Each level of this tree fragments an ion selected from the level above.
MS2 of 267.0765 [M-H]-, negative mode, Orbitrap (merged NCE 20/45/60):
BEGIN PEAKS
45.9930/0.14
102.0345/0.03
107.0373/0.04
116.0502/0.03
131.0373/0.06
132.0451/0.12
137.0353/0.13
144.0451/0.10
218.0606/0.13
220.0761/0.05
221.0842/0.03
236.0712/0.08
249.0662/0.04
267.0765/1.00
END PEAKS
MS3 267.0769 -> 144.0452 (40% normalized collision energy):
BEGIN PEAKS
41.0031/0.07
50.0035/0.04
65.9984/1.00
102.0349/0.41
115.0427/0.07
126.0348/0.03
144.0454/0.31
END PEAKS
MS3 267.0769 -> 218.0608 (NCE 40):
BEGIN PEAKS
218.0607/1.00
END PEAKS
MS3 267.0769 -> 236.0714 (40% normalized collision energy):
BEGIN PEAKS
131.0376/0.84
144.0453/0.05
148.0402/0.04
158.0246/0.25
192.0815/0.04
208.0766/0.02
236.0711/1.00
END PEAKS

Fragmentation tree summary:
C15H11N2O3- -(C6H5NO2)-> C9H6NO-
C15H11N2O3- -(H3NO2)-> C15H8NO-
C15H11N2O3- -(HNO)-> C15H10NO2-
Formula	C15H12N2O3
Smiles	O=C(C=CNc1cccc([N+](=O)[O-])c1)c1ccccc1
